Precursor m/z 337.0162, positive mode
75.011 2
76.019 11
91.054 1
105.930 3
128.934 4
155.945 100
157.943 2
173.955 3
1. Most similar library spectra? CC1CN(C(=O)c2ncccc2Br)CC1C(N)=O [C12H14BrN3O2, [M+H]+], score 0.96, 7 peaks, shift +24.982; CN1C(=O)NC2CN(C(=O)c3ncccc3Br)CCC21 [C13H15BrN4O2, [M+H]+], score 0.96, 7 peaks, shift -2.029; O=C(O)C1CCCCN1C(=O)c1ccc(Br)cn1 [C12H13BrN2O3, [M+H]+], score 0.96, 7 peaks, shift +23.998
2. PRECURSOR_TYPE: [M+H]+
3. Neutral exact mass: 336.0085
4. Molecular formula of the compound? C12H12BrF3N2O
5. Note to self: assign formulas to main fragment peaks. 76.019 C5H2N+
6. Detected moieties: amide; pyridine; trifluoromethyl; aryl bromide
7. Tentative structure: O=C(c1ncccc1Br)N(CC1CC1)CC(F)(F)F
8. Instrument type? Bruker timsTOF Pro 2
9. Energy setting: 60 eV
10. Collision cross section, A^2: 158.0
